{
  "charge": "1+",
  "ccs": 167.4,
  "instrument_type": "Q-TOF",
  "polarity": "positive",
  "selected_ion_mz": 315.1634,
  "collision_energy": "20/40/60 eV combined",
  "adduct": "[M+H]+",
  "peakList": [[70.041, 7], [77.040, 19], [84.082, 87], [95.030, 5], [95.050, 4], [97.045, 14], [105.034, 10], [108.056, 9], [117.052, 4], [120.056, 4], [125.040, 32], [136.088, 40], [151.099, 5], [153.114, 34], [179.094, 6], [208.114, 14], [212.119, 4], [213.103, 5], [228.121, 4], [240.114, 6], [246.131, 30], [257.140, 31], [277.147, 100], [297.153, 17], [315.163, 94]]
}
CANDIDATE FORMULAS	C11H21F3N4O3 (-1.4 ppm), C14H20F2N4O2 (+2.2 ppm), C14H28F2OS2 (+3.7 ppm), C12H19F5N4 (+10.0 ppm); 31 CHNOPSFCl formulas within 10 ppm
FORMULA	C14H20F2N4O2
DIAGNOSTIC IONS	84.082 = tetrahydropyridinium (piperidine type)
SMILES	O=C(N1CCCCC1c1nc[nH]n1)C(F)(F)C1(O)CCCC1
